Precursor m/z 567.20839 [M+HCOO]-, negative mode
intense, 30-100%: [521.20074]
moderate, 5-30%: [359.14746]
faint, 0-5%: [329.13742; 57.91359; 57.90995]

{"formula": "C26H34O11", "fragments": "521.20074 C26H33O11-", "neutral_losses": "CH2O2 (formic acid from the adduct) to 521.20074", "np_class": "Shikimates and Phenylpropanoids; Lignans; Arylnaphthalene and aryltetralin lignans", "smiles": "COc1cc(C2c3cc(O)c(OC)cc3CC(CO)C2COC2OC(CO)C(O)C(O)C2O)ccc1O", "name": "Isolariciresinol 9'-O-glucoside", "reported_from": "Sedum sarmentosum, Eucalyptus globulus and 2 more", "instrument": "Orbitrap ID-X", "collision_energy": "15% (normalized)"}
